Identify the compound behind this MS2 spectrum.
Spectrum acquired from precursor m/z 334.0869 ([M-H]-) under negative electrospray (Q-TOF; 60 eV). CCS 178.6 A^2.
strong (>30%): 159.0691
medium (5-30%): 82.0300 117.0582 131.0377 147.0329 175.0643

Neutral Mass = 335.0940
Precursor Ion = C15H16N3O4S-
Fragments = 159.0691 C10H9NO-, 131.0377 C8H5NO-, 117.0582 C8H7N-, 82.0300 C4H4NO-
Formula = C15H17N3O4S
Rdbe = 9
Groups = lactam, sulfonamide, benzene ring
Smiles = c12cc(S(=O)(=O)NCc3ncc(C)o3)ccc1NC(=O)CCC2
